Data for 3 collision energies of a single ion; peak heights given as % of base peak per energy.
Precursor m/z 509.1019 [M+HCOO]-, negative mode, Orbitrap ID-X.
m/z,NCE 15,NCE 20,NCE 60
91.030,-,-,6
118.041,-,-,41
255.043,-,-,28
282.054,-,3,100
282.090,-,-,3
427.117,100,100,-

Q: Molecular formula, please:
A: C22H18Cl2N8
Q: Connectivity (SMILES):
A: Clc1cc(Cl)ccc1-c1nc(NCCNc2ccc(C#N)cn2)ncc1-c1ncc(C)[nH]1
